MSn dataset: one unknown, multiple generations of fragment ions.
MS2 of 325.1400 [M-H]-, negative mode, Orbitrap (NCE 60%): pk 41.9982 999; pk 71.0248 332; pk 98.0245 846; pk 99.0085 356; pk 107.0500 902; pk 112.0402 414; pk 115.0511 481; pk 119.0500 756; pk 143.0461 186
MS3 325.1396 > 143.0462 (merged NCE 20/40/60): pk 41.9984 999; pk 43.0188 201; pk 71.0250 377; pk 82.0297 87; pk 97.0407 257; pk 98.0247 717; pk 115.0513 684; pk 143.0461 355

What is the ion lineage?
C15H21N2O6- -(C10H14O3)-> C5H7N2O3-
Formula	C15H22N2O6
Class	Amino acids, peptides, and analogues
Smiles	C1(=O)C=CCC2CC12C(O)C(C)NC(=O)C(N)CC(O)C(=O)O
